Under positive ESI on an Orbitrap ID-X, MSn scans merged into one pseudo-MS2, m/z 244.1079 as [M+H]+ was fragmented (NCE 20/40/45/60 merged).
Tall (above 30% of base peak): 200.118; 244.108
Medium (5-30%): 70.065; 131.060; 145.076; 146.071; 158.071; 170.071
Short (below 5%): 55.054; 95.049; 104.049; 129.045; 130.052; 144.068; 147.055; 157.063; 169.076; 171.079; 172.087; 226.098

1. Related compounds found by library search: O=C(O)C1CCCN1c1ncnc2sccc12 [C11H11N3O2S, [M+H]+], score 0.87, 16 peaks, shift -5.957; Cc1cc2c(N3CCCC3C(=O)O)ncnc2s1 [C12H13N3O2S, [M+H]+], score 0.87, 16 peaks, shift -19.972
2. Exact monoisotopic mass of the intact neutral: 243.1008
3. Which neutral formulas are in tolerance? C13H13N3O2 (-0.6 ppm), C5H15ClFN7O (-1.8 ppm), C8H16F3N3S (-4.4 ppm), C7H19Cl2N5 (-4.6 ppm); 7 CHNOPSFCl formulas within 5 ppm
4. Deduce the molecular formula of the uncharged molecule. C13H13N3O2
5. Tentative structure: O=C(O)C1CCCN1c1ncnc2ccccc12
6. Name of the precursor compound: 1-(quinazolin-4-yl)pyrrolidine-2-carboxylic acid
